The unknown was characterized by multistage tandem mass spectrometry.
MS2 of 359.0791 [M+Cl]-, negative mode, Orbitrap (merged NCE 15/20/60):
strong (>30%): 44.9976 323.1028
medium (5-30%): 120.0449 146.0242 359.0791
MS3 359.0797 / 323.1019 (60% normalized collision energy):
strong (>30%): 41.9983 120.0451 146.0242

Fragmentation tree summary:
C18H16ClN2O4-, minus ClH gives C18H15N2O4-
{"formula": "C18H16N2O4", "name": "2,2'-ethane-1,2-diylbis(3-hydroxy-2,3-dihydro-1H-isoindol-1-one)", "smiles": "O=C1c2ccccc2C(O)N1CCN1C(=O)c2ccccc2C1O"}
